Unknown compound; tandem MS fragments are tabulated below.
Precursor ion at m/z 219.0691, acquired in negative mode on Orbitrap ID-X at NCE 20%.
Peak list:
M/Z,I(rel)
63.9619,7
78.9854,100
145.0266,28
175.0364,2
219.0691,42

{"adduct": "[M-H]-", "formula": "C9H16O4S", "smiles": "CS(=O)(=O)C1CCCC(CC(=O)O)C1"}
